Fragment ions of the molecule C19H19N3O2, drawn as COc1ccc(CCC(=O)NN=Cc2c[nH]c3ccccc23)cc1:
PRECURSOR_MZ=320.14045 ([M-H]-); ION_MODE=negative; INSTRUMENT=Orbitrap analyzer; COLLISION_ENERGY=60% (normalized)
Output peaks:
41.99801,17(CNO-) 65.01389,2(C3HN2-) 116.04993,14(C8H6N-) 119.04959,5(C8H7O-) 141.04509,100(C9H5N2-) 143.06069,47(C9H7N2-) 144.04468,4(C9H6NO-) 158.07158,3(C9H8N3-)
